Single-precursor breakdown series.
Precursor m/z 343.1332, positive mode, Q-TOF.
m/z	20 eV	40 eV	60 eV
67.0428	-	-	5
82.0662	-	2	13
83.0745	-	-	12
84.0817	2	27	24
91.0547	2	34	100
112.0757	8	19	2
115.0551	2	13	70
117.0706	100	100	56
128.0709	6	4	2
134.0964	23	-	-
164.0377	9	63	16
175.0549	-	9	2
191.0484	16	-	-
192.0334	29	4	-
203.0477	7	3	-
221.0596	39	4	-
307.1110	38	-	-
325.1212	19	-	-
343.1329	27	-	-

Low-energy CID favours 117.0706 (C9H9+), whereas high-energy CID favours 91.0547 (C7H7+).
By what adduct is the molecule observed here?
[M+H]+
What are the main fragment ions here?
325.1212 C15H21N2O4S+; 307.1110 C15H19N2O3S+; 192.0334 C6H10NO4S+; 191.0484 C6H11N2O3S+; 164.0377 C5H10NO3S+; 134.0964 C9H12N+; 117.0706 C9H9+; 115.0551 C9H7+
From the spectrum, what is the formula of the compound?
C15H22N2O5S
Structure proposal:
c1ccc(CC(O)CNS(=O)(=O)N2CCCC(C(=O)O)C2)cc1
Annotated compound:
1-[(2-hydroxy-3-phenylpropyl)sulfamoyl]piperidine-3-carboxylic acid
